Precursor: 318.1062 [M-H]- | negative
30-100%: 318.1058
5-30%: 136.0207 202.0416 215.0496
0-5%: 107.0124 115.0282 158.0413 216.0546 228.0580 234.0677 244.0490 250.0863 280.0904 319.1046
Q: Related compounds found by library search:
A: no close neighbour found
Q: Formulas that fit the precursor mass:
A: C16H15F2N3O2 (+0.8 ppm), C8H23Cl2N7S (+6.9 ppm), C12H21ClF3NO3 (-8.6 ppm); 52 CHNOPSFCl formulas within 10 ppm
Q: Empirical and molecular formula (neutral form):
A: C16H15F2N3O2
Q: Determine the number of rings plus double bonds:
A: 10
Q: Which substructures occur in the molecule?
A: amide, alcohol, benzene ring, pyrrolidine, pyrazole, aryl fluoride
Q: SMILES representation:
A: O=C(c1c[nH]nc1-c1c(F)cccc1F)N1CC(O)C2(CC2)C1
Q: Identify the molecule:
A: 5-[3-(2,6-difluorophenyl)-1H-pyrazole-4-carbonyl]-5-azaspiro[2.4]heptan-7-ol
Q: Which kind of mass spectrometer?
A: Bruker timsTOF Pro 2
Q: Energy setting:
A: stepped 20/40/60 eV
Q: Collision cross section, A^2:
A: 185.0
